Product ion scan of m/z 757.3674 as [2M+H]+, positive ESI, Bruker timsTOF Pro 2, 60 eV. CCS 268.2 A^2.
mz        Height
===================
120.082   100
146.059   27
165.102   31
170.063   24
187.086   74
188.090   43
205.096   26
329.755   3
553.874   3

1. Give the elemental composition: C20H22N6O2
2. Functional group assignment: amide; aniline nitrogen; benzene ring
3. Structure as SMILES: CC(NC(=O)c1cccc(N(C)C)c1)c1ccc(-n2cc(C(N)=O)nn2)cc1
